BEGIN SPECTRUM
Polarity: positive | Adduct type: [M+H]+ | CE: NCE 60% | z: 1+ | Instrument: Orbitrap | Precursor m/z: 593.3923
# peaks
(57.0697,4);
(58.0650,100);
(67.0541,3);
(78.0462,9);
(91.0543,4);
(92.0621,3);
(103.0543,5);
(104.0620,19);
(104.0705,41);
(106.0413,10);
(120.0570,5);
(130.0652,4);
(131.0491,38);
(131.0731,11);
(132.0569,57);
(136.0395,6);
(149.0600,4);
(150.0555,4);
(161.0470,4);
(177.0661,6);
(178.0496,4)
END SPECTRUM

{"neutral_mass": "592.3836", "diagnostic_ions": "91.0543 = benzyl/tropylium; 58.0650 = dimethyliminium; 57.0697 = butyl cation", "formula": "C31H52N4O7", "smiles": "CCCCCCCCCCCCCC(=O)NC(COC(=O)CN(C)C)C(OC(=O)CN(C)C)c1ccc([N+](=O)[O-])cc1"}
